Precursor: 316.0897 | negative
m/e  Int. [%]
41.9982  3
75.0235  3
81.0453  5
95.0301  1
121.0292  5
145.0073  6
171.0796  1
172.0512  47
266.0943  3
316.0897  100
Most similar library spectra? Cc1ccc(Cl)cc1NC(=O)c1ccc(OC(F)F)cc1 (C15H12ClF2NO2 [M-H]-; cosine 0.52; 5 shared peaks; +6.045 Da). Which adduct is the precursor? [M-H]-. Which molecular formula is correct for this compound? C16H13F2N3O2. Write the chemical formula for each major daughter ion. 172.0512 C9H6N3O-; 121.0292 C7H5O2-. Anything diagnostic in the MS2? 41.9982 = cyanate. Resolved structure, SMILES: Cc1[nH]nc2cc(NC(=O)c3cccc(OC(F)F)c3)ccc12. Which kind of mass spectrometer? Orbitrap ID-X. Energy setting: NCE 20/45/60 merged.
